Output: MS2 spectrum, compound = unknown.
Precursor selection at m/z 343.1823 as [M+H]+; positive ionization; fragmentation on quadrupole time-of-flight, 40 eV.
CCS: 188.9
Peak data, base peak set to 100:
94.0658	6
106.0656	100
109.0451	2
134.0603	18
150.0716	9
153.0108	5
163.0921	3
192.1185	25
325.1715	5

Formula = C20H23FN2O2
Smiles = O=C(CCc1ccncc1)N1CCC(O)(Cc2ccccc2F)CC1
